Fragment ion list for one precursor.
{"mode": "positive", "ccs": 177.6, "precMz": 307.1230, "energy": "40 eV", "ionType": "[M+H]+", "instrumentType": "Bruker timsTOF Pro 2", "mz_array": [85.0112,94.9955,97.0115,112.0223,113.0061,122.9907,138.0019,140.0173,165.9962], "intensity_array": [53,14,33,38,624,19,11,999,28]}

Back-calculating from [M+H]+, 307.1230 - 1.0073 yields a neutral mass of 306.1157 Da.
Formula: C14H18N4O2S, +2.2 ppm, RDBE 8 (one of 41 candidates at 10 ppm).
Fragment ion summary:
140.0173 C6H6NOS+, loss of C8H13N3O
113.0061 C5H5OS+, loss of C9H14N4O
112.0223 C5H6NS+, loss of C9H13N3O2
97.0115 C5H5S+, loss of C9H14N4O2
85.0112 C4H5S+, loss of C10H14N4O2
Fragment-to-structure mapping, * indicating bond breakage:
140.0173 *Cc1cc(C(N)=O)cs1
113.0061 *C(=O)c1csc(*)c1
112.0223 *NCc1cc(*)cs1
97.0115 *Cc1cc(*)cs1
Structure: NC(=O)c1csc(CNc2nnc(CC3CCCC3)o2)c1 (C14H18N4O2S).
